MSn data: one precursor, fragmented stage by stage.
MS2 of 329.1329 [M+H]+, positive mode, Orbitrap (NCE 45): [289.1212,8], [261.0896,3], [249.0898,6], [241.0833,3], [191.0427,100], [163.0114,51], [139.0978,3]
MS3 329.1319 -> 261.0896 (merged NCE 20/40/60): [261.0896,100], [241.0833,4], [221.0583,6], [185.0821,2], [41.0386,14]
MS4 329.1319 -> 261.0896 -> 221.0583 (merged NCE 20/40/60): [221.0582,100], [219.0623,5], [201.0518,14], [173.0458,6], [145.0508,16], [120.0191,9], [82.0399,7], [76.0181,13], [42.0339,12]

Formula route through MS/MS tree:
C13H16F3N6O+ -(C2H6F2)-> C11H10FN6O+
MolecularFormula:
C13H15F3N6O
Assigned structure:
C1CC1n1c(C)nnc1NC(=O)c1cn(CC)nc1C(F)(F)F
